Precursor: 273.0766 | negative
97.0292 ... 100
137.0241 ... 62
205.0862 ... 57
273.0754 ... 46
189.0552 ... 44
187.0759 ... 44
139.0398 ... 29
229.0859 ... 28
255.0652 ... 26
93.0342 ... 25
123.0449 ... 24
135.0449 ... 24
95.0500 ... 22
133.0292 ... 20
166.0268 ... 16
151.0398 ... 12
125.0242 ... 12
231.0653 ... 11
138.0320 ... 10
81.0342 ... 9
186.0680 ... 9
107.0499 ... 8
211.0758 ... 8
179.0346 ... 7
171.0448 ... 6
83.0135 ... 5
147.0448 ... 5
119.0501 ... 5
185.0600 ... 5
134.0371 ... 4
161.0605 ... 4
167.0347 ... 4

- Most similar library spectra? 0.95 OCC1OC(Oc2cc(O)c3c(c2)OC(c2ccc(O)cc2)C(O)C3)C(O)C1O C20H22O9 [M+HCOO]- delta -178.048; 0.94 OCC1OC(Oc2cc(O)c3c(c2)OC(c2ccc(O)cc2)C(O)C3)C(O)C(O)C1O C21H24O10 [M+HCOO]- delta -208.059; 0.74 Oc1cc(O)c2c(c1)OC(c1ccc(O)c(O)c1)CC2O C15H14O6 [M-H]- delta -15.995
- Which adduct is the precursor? [M-H]-
- Possible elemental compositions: C15H14O5 (-0.9 ppm), C8H14N6O3S (-3.4 ppm), C10H14F4O4 (+3.8 ppm), C16H18S2 (-4.1 ppm); 18 CHNOPSFCl formulas within 5 ppm
- From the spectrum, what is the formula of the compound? C15H14O5
- What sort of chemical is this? Flavonoids / Flavans
- Which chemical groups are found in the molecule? phenol; alcohol; benzene ring
- Output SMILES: Oc1ccc(C2Oc3cc(O)cc(O)c3CC2O)cc1
- Record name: (+)-Afzelechin
- Where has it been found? Prunus persica, Cassia fistula, Camellia sinensis and others
- Instrument: Orbitrap ID-X
- Collision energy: 30% (normalized)
